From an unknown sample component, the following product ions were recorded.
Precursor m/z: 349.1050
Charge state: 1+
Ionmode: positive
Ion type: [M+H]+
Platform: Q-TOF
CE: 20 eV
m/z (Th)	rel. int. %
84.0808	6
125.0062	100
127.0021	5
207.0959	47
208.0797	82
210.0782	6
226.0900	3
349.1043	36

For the [M+H]+ case the neutral comes to 349.1050 - 1.0073 = 348.0977 Da.
Candidate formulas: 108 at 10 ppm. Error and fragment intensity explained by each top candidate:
C13H17FN2O8 +2.4 ppm, 100%
C15H14F2N6S +2.4 ppm, 100%
C17H20N2O2S2 +3.2 ppm, 98%
No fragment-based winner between C17H20N2O2S2 and C13H17FN2O8; C17H20N2O2S2 is assigned (+3.2 ppm, RDBE 9).
Formulas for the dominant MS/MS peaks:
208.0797 C11H14NOS+, loss of C6H7NOS
207.0959 C11H15N2S+, loss of C6H6O2S
125.0062 C6H5OS+, loss of C11H16N2OS
84.0808 C5H10N+, loss of C12H11NO2S2
Note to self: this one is Cc1cscc1C(=O)NCC(NC(=O)c1cscc1C)C1CC1, C17H20N2O2S2.
